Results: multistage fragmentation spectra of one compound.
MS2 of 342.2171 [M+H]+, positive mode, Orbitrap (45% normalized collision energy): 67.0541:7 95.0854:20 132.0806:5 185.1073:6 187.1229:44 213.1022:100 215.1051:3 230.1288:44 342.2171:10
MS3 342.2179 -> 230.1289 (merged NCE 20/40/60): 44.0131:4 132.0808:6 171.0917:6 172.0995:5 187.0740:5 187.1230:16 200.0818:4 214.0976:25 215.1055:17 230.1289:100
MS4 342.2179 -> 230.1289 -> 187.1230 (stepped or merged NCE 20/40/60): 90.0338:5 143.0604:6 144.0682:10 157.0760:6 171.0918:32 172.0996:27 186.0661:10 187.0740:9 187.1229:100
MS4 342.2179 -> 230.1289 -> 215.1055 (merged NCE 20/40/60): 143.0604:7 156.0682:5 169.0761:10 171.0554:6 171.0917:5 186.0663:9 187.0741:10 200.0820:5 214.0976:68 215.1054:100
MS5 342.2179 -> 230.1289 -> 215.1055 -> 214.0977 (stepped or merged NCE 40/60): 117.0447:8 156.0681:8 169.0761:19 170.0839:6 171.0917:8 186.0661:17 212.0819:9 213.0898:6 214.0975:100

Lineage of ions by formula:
C20H28N3O2+ -(C7H12O)-> C13H16N3O+ -(CHNO)-> C12H15N2+
C20H28N3O2+ -(C7H12O)-> C13H16N3O+ -(CH3)-> C12H13N3O+ -(H)-> C12H12N3O+
formula: C20H27N3O2
smiles: CCc1nc2ccc(C(=O)NC3CCC(CO)CC3)cc2nc1CC
